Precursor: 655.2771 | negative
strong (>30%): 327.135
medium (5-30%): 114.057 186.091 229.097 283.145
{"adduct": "[2M-H]-", "neutral_mass": "328.1423", "formula": "C18H20N2O4", "fragments": "327.135 C18H19N2O4-; 283.145 C17H19N2O2-; 229.097 C13H13N2O2-; 186.091 C12H12NO-; 114.057 C5H8NO2-", "smiles": "Cc1ccc(-c2cnc(CCC(=O)N3CCC(C(=O)O)C3)o2)cc1", "instrument": "Bruker timsTOF Pro 2", "collision_energy": "stepped 20/40/60 eV", "ccs": "244.6"}
